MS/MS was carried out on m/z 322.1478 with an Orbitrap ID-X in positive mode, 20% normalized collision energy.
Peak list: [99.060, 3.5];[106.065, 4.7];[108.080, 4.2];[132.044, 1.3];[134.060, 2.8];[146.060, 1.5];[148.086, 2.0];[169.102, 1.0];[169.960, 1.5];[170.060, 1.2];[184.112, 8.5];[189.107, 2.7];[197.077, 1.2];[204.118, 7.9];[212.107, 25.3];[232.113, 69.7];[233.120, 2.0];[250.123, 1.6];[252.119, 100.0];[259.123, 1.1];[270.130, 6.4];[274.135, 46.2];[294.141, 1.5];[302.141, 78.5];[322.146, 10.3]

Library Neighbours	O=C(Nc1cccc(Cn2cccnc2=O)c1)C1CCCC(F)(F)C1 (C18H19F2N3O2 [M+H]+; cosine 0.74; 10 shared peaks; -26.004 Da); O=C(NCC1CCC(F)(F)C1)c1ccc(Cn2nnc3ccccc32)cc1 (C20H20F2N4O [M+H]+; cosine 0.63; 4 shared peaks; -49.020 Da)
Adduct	[M+H]+
Candidate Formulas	C10H23N7OS2 (-0.1 ppm), C15H17F2N5O (+1.3 ppm), C14H22ClF2N3O (-4.4 ppm), C18H16FN5 (+4.8 ppm); 13 CHNOPSFCl formulas within 5 ppm
Formula	C15H17F2N5O
Smiles	O=C(Nc1cccc(Cc2nn[nH]n2)c1)C1CCCC(F)(F)C1
